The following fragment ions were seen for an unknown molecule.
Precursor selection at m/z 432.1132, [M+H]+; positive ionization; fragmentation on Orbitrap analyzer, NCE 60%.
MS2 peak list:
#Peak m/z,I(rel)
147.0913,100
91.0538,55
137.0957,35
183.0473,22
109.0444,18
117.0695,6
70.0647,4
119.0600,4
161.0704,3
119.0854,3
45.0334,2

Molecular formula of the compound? C21H22ClN3O3S
Tentative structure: CCCc1ccc(S(=O)(=O)N2CCCC2c2nc(-c3ccc(Cl)cc3)no2)cc1
Chemical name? 3-(4-CHLOROPHENYL)-5-[1-(4-PROPYLBENZENESULFONYL)PYRROLIDIN-2-YL]-1,2,4-OXADIAZOLE
